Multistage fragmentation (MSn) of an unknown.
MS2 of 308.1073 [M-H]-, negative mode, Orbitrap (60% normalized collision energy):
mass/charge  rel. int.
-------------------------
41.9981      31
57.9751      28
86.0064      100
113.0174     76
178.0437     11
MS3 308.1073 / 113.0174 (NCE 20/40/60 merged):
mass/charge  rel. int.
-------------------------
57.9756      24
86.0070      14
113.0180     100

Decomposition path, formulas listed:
C14H18N3O3S-, minus C10H13NO3 gives C4H5N2S-
1. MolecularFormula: C14H19N3O3S
2. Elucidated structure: Cc1ncc(NC(=O)C(=O)NC2CC3CC(CO)CC32)s1
3. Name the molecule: rac-N-[(1R,5R,6S)-3-(hydroxymethyl)bicyclo[3.2.0]heptan-6-yl]-N'-(2-methyl-1,3-thiazol-5-yl)ethanediamide
